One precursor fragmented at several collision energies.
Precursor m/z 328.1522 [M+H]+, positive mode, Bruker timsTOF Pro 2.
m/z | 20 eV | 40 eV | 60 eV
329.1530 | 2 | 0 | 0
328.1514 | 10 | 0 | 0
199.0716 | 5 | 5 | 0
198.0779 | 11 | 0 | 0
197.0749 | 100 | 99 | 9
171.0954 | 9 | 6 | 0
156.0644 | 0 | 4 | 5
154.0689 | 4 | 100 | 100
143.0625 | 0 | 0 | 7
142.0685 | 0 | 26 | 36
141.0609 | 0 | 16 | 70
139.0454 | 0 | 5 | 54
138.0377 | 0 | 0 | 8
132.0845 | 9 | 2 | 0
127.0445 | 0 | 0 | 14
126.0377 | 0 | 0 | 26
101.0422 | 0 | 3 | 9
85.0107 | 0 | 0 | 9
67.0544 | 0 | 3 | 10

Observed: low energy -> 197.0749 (C9H13N2OS+) base peak; high energy -> 154.0689 (C8H12NS+) base peak.
{"fragments": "197.0749 C9H13N2OS+, 154.0689 C8H12NS+, 142.0685 C7H12NS+, 141.0609 C7H11NS+, 139.0454 C7H9NS+, 127.0445 C6H9NS+, 126.0377 C6H8NS+, 67.0544 C5H7+", "formula": "C15H25N3OS2", "smiles": "CCc1nc(CCNC(=O)NC2CCC(SC)C2)sc1C"}
